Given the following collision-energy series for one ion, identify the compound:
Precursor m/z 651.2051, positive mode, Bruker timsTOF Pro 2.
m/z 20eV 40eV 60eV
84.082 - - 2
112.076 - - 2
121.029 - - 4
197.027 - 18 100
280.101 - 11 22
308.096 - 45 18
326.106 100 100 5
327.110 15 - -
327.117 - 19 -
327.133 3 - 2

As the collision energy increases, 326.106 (C15H20NO5S+) gives way to 197.027 (C9H9O3S+) as the dominant ion.
What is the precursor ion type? [2M+H]+
Main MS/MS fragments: 326.106 C15H20NO5S+; 308.096 C15H18NO4S+; 280.101 C14H18NO3S+; 197.027 C9H9O3S+
Candidate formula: C15H19NO5S
Annotated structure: CCS(=O)(=O)c1ccc(C(=O)N2CCCC(C(=O)O)C2)cc1
Proper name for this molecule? 1-[4-(ethanesulfonyl)benzoyl]piperidine-3-carboxylic acid
